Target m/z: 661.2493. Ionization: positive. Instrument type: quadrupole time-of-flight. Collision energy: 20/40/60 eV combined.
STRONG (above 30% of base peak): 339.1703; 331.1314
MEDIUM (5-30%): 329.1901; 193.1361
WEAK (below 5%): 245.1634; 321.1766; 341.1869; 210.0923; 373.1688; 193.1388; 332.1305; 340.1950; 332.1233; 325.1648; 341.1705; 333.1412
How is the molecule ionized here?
[2M+H]+
Assigned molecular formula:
C15H20F2N2O2S
Ring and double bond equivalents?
6
Q: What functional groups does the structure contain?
secondary amine; sulfonamide; benzene ring; piperidine; pyrrolidine; aryl fluoride
Which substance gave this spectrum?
1-(2,5-difluorobenzenesulfonyl)-4-(pyrrolidin-3-yl)piperidine
What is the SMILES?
C1CC(C2CCNC2)CCN1S(=O)(=O)c1cc(F)ccc1F
